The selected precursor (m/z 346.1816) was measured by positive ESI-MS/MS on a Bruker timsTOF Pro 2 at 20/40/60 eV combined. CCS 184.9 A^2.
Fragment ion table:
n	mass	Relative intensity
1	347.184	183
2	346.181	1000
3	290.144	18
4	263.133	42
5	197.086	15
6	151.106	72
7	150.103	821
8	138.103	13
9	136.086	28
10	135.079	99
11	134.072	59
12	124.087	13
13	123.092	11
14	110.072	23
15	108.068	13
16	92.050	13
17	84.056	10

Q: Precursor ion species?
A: [M+H]+
Q: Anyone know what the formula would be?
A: C16H23N7S
Q: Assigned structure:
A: Cn1cnnc1C1CCCN(c2cc(N3CCSCC3)ncn2)C1
